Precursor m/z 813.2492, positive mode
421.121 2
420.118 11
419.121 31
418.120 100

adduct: [2M+Na]+
neutral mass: 395.1304
formula: C21H21N3O3S
instrument: Bruker timsTOF Pro 2
collision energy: 40 eV
ccs: 280.5
